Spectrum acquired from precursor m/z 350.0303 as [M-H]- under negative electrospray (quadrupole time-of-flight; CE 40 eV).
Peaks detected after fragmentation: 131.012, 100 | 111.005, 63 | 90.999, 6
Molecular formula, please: C16H9ClF3N3O. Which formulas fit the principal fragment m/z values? 131.012 C6H2F3-; 111.005 C6HF2-; 90.999 C6F-. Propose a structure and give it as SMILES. O=C(Nc1ccnn1-c1ccc(Cl)cc1)c1c(F)cc(F)cc1F.
